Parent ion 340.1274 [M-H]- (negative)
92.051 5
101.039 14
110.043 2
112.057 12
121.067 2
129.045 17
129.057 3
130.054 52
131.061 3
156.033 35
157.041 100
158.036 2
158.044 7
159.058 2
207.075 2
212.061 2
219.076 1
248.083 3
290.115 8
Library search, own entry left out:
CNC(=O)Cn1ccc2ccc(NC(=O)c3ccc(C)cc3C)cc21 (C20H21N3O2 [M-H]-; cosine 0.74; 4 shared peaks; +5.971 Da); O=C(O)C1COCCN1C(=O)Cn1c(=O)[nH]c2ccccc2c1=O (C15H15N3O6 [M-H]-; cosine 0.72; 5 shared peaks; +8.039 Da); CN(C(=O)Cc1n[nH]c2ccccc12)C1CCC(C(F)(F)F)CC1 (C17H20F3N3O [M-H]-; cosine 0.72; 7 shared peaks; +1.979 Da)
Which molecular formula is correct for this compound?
C16H18F3N3O2
Assigned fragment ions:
157.041 C9H5N2O-; 156.033 C9H4N2O-; 130.054 C8H6N2-
Groups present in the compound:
amide; alcohol; benzene ring; piperidine; pyrazole; trifluoromethyl
Structure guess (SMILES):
OCC1(C(F)(F)F)CCN(C(=O)Cc2ccc3[nH]ncc3c2)CC1
Instrument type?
Bruker timsTOF Pro 2
Which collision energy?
60 eV
Collision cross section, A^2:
166.1
